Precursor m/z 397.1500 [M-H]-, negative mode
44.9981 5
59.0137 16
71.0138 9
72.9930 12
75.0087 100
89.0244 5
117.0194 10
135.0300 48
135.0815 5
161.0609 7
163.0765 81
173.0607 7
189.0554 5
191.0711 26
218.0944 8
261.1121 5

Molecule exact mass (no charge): 398.1577. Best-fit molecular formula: C19H26O9. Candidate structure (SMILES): C=C(COC(=O)C(O)C(O)CO)C12OC1C1(C)C(=CC2=O)C(O)C(O)CC1C. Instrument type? Orbitrap ID-X. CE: 45% (normalized).
